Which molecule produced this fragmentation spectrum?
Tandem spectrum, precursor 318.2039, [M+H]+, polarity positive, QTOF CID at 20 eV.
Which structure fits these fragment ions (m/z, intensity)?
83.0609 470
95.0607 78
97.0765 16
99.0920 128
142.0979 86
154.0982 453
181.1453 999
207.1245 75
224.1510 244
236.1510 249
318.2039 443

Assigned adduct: [M+H]+. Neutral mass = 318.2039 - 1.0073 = 317.1966 Da.
Taking C15H23N7O from the 16 candidates at 10 ppm (+0.7 ppm error, RDBE 8).
MS2 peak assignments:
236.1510 C11H18N5O+, loss of C4H6N2
224.1510 C10H18N5O+, loss of C5H6N2
181.1453 C9H17N4+, loss of C6H7N3O
154.0982 C7H12N3O+, loss of C8H12N4
142.0979 C6H12N3O+, loss of C9H12N4
99.0920 C5H11N2+, loss of C10H13N5O
83.0609 C4H7N2+, loss of C11H17N5O
It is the C15H23N7O compound drawn as Cc1n[nH]cc1CNC(=O)N1CCN(C)C(c2nccn2C)C1.
